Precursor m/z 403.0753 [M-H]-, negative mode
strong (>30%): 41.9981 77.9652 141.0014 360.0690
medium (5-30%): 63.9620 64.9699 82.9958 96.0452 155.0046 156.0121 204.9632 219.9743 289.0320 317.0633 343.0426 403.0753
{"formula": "C14H20N4O6S2", "smiles": "COC(=O)c1csc(S(=O)(=O)N2CCN(C(C)C(=O)NC(N)=O)CC2)c1", "instrument": "Orbitrap ID-X", "collision_energy": "stepped or merged NCE 20/30/60"}
